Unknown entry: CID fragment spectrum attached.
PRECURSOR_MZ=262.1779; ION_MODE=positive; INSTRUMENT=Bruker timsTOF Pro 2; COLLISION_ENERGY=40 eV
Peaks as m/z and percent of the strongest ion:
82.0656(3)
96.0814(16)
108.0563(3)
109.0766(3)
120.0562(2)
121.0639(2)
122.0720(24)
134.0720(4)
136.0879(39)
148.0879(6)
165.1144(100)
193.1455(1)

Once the [M+H]+ adduct is accounted for, M = 262.1779 - 1.0073 = 261.1706 Da.
Mass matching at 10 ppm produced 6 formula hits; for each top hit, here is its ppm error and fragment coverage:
C14H22F3N +0.7 ppm, 10%
C12H19N7 +1.6 ppm, 100%
C9H20FN7O -2.7 ppm, 12%
C11H24ClN5 -5.4 ppm, 10%
C11H23N3O4 +6.8 ppm, 10%
Preferred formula C12H19N7 -- +1.6 ppm, RDBE 7, strongest fragment support.
Major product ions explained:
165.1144 C8H13N4+, loss of C4H7N3
148.0879 C8H10N3+, loss of C4H10N4
136.0879 C7H10N3+, loss of C5H10N4
134.0720 C7H8N3+, loss of C5H12N4
122.0720 C6H8N3+, loss of C6H12N4
96.0814 C6H10N+, loss of C6H10N6
82.0656 C5H8N+, loss of C7H12N6
Likely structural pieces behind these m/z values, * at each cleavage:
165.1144 *CN1CCCCC1c1nc[nH]n1
136.0879 *CCCCC(*)c1nc[nH]n1
134.0720 *CCCCC(*)c1nc[nH]n1
122.0720 *CCCC(*)c1nc[nH]n1
Compound: 1-[(1-ethyl-1H-1,2,4-triazol-5-yl)methyl]-2-(1H-1,2,4-triazol-3-yl)piperidine. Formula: C12H19N7. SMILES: CCn1ncnc1CN1CCCCC1c1nc[nH]n1.
